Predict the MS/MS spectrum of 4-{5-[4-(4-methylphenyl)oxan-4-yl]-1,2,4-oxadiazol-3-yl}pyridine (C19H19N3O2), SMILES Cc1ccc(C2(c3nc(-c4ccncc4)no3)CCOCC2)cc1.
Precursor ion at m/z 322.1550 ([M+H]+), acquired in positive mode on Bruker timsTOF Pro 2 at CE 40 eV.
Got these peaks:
105.045:552;
117.071:79;
119.087:45;
121.040:999;
131.086:27;
145.102:85;
148.051:25;
157.102:23;
322.156:470
